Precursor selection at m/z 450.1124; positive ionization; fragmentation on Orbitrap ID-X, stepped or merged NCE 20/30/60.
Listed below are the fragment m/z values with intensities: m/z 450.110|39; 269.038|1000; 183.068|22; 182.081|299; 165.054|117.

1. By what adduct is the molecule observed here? [M+H]+
2. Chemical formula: C23H19N3O5S
3. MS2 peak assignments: 269.038 C14H9N2O2S+, 182.081 C9H12NO3+, 165.054 C9H9O3+
4. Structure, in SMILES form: c1cccc2oc(-c3ccc(NC(=S)NC(=O)c4c(OC)cccc4OC)cc3O)nc12
